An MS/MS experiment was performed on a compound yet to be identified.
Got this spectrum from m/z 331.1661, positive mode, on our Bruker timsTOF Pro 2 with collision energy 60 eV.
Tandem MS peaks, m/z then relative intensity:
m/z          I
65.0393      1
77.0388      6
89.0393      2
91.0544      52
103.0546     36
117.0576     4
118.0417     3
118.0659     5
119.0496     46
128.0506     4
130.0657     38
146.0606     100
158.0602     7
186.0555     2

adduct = [M+H]+
formula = C18H22N2O4
smiles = Cc1ccc(-c2ocnc2C(=O)NCC(O)C2CCOCC2)cc1
name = N-[2-hydroxy-2-(oxan-4-yl)ethyl]-5-(4-methylphenyl)-1,3-oxazole-4-carboxamide
